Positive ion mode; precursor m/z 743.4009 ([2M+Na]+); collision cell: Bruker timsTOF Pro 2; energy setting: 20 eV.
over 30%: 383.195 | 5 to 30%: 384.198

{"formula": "C20H28N2O4", "precursor_ion": "C40H56N4NaO8+", "fragments": "383.195 C20H28N2NaO4+"}
